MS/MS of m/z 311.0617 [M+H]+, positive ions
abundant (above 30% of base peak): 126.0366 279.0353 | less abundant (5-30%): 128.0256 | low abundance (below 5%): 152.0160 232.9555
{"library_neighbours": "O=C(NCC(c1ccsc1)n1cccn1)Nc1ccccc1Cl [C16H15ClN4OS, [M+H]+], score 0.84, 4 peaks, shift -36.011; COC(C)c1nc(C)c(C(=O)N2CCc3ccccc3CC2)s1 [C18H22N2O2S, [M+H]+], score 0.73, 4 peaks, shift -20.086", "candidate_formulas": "C14H15ClN2O2S (+0.5 ppm), C14H12ClF5 (-1.1 ppm), C22H11Cl (-1.6 ppm); 42 CHNOPSFCl formulas within 5 ppm", "formula": "C14H15ClN2O2S", "fragments": "279.0353 C13H12ClN2OS+; 128.0256 C6H7ClN+; 126.0366 C6H8NS+", "smiles": "COC(CNC(=O)Nc1ccccc1Cl)c1ccsc1", "instrument": "Orbitrap ID-X", "collision_energy": "NCE 15"}
